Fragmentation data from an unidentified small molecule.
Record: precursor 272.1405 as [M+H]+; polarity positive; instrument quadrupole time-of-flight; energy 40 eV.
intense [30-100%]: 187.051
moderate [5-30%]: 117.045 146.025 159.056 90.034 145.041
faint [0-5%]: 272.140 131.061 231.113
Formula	C15H17N3O2
Smiles	Cc1nc(-c2ccc(C(=O)N3CCCCC3)cc2)no1
